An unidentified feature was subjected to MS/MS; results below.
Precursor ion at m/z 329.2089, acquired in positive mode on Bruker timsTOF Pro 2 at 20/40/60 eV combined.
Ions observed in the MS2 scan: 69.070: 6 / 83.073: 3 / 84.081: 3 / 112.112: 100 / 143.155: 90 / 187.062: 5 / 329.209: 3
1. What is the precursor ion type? [M+H]+
2. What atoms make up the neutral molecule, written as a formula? C17H24N6O
3. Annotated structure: CC1CN(C)CCC1N(C)C(=O)Nc1cnn(-c2ccccc2)n1
